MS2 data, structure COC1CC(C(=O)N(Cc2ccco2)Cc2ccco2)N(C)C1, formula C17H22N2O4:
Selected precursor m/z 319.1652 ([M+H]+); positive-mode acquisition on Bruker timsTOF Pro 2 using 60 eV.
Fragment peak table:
+++ (above 30% of base peak): 82.066 [C5H8N+]. ++ (5-30%): 81.035 [C5H5O+]; 114.092 [C6H12NO+]. + (below 5%): 67.043 [C4H5N+]; 80.051 [C5H6N+].
